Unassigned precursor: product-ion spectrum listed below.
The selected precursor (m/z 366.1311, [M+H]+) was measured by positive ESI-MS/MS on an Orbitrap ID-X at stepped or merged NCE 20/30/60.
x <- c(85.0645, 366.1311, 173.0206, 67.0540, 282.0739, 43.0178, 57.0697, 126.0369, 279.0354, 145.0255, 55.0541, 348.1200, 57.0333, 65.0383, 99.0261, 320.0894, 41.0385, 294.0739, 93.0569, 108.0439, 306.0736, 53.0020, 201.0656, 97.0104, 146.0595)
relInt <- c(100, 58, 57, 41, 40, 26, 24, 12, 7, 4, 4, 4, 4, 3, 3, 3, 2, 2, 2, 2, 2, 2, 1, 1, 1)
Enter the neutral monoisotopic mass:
365.1239
What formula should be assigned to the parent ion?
C19H19F3NO3+
Annotated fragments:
282.0739 C14H11F3NO2+; 173.0206 C8H4F3O+; 145.0255 C7H4F3+; 85.0645 C5H9O+; 67.0540 C5H7+; 57.0697 C4H9+; 55.0541 C4H7+; 43.0178 C2H3O+
Note: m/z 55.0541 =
C4H7+
What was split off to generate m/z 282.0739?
C5H8O
Hallmark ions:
57.0697 = butyl cation
Determine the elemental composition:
C19H18F3NO3
Sum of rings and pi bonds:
10
Substructures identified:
amide; benzene ring; trifluoromethyl
Resolved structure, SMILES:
O=C(Nc1ccc(OCC2CCCO2)cc1)c1cccc(C(F)(F)F)c1
